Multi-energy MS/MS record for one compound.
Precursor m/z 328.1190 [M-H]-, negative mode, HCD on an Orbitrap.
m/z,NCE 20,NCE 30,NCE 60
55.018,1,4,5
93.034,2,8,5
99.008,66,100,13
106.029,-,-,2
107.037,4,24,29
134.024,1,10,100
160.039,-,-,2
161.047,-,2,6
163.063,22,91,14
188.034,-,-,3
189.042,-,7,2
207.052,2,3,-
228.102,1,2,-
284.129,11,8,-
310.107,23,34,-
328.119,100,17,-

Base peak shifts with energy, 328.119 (C18H18NO5-) first, then 134.024 (C7H4NO2-) at the top of the ramp.
1. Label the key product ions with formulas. 310.107 C18H16NO4-; 284.129 C17H18NO3-; 134.024 C7H4NO2-; 107.037 C6H5NO-; 99.008 C4H3O3-
2. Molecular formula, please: C18H19NO5
3. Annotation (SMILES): O=C(O)CCC(=O)Nc1ccc(OCCOc2ccccc2)cc1
4. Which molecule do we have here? 4-oxo-4-[4-(2-phenoxyethoxy)anilino]butanoic acid
